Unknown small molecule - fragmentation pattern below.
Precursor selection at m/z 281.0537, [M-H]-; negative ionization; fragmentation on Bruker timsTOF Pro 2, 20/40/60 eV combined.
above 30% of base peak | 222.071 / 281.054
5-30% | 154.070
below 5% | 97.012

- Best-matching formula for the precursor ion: C11H13N4OS2-
- Deduce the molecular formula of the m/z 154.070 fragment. C8H12NS-
- What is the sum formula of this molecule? C11H14N4OS2
- Proposed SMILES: Cc1ccc(C(C)N(C)C(=O)Nc2nncs2)s1
